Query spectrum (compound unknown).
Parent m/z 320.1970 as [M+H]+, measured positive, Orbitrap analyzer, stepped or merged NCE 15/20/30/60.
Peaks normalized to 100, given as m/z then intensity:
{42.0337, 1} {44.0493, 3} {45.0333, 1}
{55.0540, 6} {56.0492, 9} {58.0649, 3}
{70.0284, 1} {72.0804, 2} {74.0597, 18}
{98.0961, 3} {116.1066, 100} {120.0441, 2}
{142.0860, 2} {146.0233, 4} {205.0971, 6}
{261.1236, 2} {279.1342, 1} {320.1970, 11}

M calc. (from [M+H]+): 320.1970 - 1.0073 = 319.1897 Da
Within 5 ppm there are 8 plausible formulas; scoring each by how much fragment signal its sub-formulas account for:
C17H25N3O3 +0.4 ppm, 99%
C10H25N9OS -1.7 ppm, 95%
C12H26ClN7O +3.1 ppm, 97%
C14H26FN3O4 -3.2 ppm, 91%
Tied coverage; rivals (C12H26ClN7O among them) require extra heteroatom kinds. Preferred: C17H25N3O3, +0.4 ppm, RDBE 7.
Consistent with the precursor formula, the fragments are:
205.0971 C11H13N2O2+, loss of C6H13NO
116.1066 C6H14NO+, loss of C11H12N2O2
74.0597 C3H8NO+, loss of C14H18N2O2
56.0492 C3H6N+, loss of C14H20N2O3
55.0540 C4H7+, loss of C13H19N3O3
The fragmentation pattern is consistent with CCCNC(=O)c1cccc(NC(=O)N2CCOCC(C)C2)c1, formula C17H25N3O3.
